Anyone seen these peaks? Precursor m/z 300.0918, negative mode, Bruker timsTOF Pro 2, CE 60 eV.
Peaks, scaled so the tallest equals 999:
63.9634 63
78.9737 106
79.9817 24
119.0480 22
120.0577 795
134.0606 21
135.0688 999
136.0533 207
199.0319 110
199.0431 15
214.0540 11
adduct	[M-H]-
formula	C13H19NO5S
smiles	N(C(C)(C)C(=O)O)S(=O)(=O)c1cc(C)c(OC)cc1C
